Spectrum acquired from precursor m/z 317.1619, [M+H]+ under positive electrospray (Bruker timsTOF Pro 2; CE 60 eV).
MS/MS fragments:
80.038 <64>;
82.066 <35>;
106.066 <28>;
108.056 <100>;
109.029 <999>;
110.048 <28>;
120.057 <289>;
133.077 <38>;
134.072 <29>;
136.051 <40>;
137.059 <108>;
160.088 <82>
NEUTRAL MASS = 316.1535
FRAGMENTS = 160.088 C9H10N3+; 137.059 C8H9O2+; 136.051 C6H6N3O+; 133.077 C8H9N2+; 120.057 C6H6N3+; 109.029 C6H5O2+; 108.056 C5H6N3+; 80.038 C4H4N2+
FORMULA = C16H20N4O3
SMILES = COC1CC(CNC(=O)c2ccoc2C)N(c2ccncn2)C1
